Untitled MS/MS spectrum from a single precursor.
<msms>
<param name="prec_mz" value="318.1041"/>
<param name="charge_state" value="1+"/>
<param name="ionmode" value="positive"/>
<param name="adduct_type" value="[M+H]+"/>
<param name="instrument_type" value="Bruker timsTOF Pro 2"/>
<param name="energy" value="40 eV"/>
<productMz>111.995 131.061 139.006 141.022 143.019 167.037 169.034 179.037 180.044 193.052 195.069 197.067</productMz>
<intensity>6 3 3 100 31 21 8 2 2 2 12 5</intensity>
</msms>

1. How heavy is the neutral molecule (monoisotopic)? 317.0965
2. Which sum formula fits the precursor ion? C13H21ClN3O2S+
3. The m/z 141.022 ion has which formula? C6H6ClN2+
4. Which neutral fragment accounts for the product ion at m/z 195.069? C3H9NO2S
5. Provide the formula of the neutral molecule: C13H20ClN3O2S
6. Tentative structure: c1(Cl)ccc(N2CCC(N(C)S(=O)(=O)CC)CC2)nc1
7. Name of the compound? N-[1-(5-chloropyridin-2-yl)piperidin-4-yl]-N-methylethane-1-sulfonamide
